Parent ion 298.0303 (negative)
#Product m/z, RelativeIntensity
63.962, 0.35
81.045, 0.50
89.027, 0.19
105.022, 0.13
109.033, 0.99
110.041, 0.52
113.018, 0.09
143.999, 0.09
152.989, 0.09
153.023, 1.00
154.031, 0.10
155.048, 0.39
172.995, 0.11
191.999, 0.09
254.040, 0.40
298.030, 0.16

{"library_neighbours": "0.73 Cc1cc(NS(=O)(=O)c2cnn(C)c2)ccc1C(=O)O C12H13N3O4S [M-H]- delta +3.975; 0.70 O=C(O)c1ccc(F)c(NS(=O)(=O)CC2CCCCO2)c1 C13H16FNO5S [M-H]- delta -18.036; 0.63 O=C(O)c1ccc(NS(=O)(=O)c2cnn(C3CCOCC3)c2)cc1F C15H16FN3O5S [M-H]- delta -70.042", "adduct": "[M-H]-", "formula": "C11H10FN3O4S", "fragments": "254.040 C10H9FN3O2S-, 110.041 C6H5FN-, 81.045 C4H5N2-", "smiles": "Cn1cc(S(=O)(=O)Nc2ccc(C(=O)O)cc2F)cn1", "instrument": "Orbitrap ID-X", "collision_energy": "45% (normalized)"}
